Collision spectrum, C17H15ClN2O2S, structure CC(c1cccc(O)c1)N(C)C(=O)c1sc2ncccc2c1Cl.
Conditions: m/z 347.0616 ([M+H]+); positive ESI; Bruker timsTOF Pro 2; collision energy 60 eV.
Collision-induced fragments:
≤ 5 %: 126.011 140.957 102.047 108.003 208.994 123.996
5–30 %: 132.999 134.006 193.970
> 30 %: 77.040 195.963 103.055 169.983 167.968 121.065 91.055 135.014 93.071
CCS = 248.1
